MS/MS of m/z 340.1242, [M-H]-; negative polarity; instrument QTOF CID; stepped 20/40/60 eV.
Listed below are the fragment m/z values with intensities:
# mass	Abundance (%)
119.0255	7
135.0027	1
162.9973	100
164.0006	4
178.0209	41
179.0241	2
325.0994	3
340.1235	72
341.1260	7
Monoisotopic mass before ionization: 341.1310
Which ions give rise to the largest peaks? 325.0994 C16H15N5OS-; 162.9973 C7H3N2OS-
Which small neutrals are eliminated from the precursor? CH3 (a methyl radical) to 325.0994
Give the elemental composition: C17H19N5OS
Rings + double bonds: 11
Top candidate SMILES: n1c(SCc2nnc(C3CC3)n2C2CC2)[nH]c2cc(OC)ccc12
